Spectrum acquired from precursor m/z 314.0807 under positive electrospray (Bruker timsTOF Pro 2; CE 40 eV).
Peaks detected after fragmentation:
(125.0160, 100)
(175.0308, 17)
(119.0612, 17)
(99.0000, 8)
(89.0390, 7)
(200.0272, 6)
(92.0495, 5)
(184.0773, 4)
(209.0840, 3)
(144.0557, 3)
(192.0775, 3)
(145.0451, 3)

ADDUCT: [M+H]+
FORMULA: C15H12ClN5O
SMILES: O=C(NCc1ccccc1Cl)c1cccc(-n2cnnn2)c1
